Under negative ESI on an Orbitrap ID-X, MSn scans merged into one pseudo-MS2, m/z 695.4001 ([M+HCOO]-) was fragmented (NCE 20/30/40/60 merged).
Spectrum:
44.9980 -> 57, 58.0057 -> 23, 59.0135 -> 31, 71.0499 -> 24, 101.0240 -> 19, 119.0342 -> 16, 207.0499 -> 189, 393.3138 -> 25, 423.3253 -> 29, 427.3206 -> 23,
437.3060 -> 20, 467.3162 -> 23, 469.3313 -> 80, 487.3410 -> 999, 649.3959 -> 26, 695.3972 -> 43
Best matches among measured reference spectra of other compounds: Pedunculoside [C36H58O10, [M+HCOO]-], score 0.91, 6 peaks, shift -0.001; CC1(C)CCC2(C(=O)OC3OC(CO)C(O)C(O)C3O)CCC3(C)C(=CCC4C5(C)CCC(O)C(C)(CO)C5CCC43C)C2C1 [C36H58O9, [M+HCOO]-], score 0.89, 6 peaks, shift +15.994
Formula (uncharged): C36H58O10
Major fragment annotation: 487.3410 C30H47O5-, 469.3313 C30H45O4-, 207.0499 C7H11O7-
Annotated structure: C1CC2C(C)(C)C(O)C(O)CC2(C)C2CC=C3C4C(C(=O)OC5OC(CO)C(O)C(O)C5O)(CCC(C)C4(C)O)CCC3(C)C12C
